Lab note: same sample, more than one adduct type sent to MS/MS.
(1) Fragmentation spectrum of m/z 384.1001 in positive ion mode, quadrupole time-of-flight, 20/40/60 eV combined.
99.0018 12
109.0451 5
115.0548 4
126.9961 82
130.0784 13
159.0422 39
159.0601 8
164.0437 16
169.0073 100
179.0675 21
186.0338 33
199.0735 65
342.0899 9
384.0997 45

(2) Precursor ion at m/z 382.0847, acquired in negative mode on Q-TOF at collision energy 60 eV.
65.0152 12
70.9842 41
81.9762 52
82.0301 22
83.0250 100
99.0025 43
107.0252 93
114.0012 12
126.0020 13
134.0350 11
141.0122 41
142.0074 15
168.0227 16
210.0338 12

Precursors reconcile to 383.0928 from 384.1001 as [M+H]+, 383.0920 from 382.0847 as [M-H]-.
FORMULA: C17H16F3N3O2S
FRAGMENTS: from the [M-H]- precursor, 168.0227 C6H6N3OS-; 141.0122 C5H5N2OS-; 99.0025 C3H3N2S-; 82.0301 C4H4NO-; 81.9762 C3NS-
SMILES: CC(=O)Nc1nc(C(=O)NC2CC(c3ccc(C(F)(F)F)cc3)C2)cs1
NAME: 2-acetamido-N-[(1r,3r)-3-[4-(trifluoromethyl)phenyl]cyclobutyl]-1,3-thiazole-4-carboxamide
